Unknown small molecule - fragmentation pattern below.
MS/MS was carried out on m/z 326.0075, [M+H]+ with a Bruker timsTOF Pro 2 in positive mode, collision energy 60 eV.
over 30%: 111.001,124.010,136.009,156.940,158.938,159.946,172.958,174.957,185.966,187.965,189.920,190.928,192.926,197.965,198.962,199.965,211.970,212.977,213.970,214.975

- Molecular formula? C11H12BrN5S
- Give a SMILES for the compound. c1nc(Sc2nnc3n2CCCCC3)ncc1Br
